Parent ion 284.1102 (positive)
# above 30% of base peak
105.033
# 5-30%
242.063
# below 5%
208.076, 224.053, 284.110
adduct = [M+H-H2O]+
candidate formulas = C17H19NO2S (-0.5 ppm), C11H18F3NO5 (-0.7 ppm), C7H17F2N7O2S (+0.8 ppm), C9H21ClFN5OS (-1.5 ppm), C11H25Cl2N3S (-3.8 ppm); 18 CHNOPSFCl formulas within 5 ppm
formula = C17H19NO2S
diagnostic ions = 105.033 = benzoyl
smiles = CC(C)n1cccc(C(O)CC(=O)c2ccccc2)c1=S
name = 3-hydroxy-3-(1-isopropyl-2-thioxo-1,2-dihydro-3-pyridinyl)-1-phenyl-1-propanone
instrument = Orbitrap ID-X
collision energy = NCE 30%
